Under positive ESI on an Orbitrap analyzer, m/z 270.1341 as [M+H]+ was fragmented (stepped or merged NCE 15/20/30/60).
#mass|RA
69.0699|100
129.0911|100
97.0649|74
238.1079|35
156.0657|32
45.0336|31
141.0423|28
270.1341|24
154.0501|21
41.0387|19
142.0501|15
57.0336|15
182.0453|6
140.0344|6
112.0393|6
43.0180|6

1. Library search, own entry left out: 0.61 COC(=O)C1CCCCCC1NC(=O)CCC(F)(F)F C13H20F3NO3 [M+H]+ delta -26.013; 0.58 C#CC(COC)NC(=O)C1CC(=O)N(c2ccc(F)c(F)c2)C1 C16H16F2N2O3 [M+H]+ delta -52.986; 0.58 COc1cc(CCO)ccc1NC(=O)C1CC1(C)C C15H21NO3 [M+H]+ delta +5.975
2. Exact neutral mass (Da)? 269.1263
3. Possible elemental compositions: C14H23NS2 (-1.4 ppm), C9H15F4N5 (+1.7 ppm), C13H19NO5 (+1.9 ppm), C10H20FNO6 (-2.4 ppm); 7 CHNOPSFCl formulas within 5 ppm
4. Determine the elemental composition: C13H19NO5
5. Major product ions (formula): 238.1079 C12H16NO4+; 156.0657 C7H10NO3+; 129.0911 C7H13O2+; 97.0649 C6H9O+; 69.0699 C5H9+
6. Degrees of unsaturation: 5
7. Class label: Hydropyridines
8. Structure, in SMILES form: COC(O)(CC(C)C)C1Oc2cc(C)[nH]c(=O)c2O1
